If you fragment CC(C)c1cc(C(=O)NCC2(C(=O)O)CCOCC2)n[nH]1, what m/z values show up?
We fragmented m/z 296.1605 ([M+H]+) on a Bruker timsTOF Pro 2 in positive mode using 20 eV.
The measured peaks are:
M/Z	296.161	278.150	250.155	232.145	220.145	166.098	154.098	137.071	97.065
intensity	8	87	100	7	21	31	25	33	14
Ion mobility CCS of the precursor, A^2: 170.0
